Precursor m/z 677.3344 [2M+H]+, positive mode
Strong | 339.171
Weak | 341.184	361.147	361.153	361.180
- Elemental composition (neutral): C20H22N2O3
- Instrument: Bruker timsTOF Pro 2
- Collision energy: 20 eV
- CCS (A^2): 255.7
